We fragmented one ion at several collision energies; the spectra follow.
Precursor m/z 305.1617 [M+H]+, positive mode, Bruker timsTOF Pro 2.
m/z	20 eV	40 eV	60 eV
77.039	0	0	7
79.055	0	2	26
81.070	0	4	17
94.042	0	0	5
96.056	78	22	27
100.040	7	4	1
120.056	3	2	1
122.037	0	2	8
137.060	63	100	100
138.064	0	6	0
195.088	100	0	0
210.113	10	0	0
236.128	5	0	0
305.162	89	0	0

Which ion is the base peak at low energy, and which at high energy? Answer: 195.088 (C8H11N4O2+) and 137.060 (C8H9O2+), respectively.
fragments: 210.113 C11H16NO3+, 195.088 C8H11N4O2+, 137.060 C8H9O2+, 96.056 C4H6N3+, 81.070 C6H9+, 79.055 C6H7+
formula: C15H20N4O3
smiles: CCc1oc(C(=O)N2CC(OC)CC2c2ncn[nH]2)cc1C
